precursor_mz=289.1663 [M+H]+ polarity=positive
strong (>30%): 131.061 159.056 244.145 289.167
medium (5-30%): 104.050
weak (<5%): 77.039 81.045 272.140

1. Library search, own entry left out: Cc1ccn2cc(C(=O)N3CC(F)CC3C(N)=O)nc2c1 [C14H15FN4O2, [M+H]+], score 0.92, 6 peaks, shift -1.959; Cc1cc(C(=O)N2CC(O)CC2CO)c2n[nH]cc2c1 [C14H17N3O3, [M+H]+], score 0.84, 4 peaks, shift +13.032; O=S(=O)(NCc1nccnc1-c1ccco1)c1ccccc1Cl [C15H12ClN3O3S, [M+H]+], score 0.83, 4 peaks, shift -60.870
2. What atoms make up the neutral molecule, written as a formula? C15H20N4O2
3. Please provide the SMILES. O=C(N)C(NC(=O)c1ccc2cncn2c1C)C(C)(C)C
4. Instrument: Bruker timsTOF Pro 2
5. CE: 20/40/60 eV combined
6. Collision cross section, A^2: 176.0
